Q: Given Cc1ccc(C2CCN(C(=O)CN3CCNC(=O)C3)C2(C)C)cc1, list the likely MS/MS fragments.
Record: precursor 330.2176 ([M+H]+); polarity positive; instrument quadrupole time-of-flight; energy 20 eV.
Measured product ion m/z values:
(85.0760,10) "C4H9N2+";
(113.0715,34) "C5H9N2O+";
(131.0860,3) "C10H11+";
(170.0925,4) "C7H12N3O2+";
(173.1333,34) "C13H17+";
(202.1598,7) "C14H20N+";
(302.2232,100) "C18H28N3O+";
(330.2186,77) "C19H28N3O2+"
